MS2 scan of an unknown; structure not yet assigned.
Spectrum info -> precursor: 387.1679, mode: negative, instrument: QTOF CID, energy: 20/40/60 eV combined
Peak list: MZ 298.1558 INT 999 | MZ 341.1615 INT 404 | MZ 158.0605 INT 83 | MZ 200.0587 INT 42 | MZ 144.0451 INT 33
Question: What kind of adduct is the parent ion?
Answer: [M+HCOO]-
Question: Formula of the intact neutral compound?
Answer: C18H22N4O3
Question: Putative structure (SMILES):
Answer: NC(=O)N1CCCC(CNC(=O)Cc2cc(-c3ccccc3)on2)C1
Question: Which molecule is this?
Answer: 3-{[2-(5-phenyl-1,2-oxazol-3-yl)acetamido]methyl}piperidine-1-carboxamide
